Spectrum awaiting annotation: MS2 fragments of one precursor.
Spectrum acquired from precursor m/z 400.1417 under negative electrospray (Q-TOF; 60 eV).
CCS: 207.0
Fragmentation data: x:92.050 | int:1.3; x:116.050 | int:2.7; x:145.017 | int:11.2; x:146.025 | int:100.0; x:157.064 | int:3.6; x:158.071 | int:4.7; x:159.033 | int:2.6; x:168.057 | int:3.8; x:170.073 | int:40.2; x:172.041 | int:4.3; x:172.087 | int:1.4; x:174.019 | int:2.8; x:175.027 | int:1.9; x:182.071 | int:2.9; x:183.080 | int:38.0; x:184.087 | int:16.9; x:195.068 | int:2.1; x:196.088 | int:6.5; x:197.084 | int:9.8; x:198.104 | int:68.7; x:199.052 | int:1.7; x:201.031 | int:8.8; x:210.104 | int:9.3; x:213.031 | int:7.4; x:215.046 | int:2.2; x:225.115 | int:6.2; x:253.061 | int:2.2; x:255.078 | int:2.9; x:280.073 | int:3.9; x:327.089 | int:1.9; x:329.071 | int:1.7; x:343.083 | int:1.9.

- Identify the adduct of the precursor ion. [M-H]-
- What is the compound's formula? C22H19N5O3
- What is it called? 5-[4-(3-phenyl-1H-1,2,4-triazol-5-yl)piperidine-1-carbonyl]-2,3-dihydro-1H-isoindole-1,3-dione
- Give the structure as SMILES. O=C1NC(=O)c2cc(C(=O)N3CCC(c4nc(-c5ccccc5)n[nH]4)CC3)ccc21
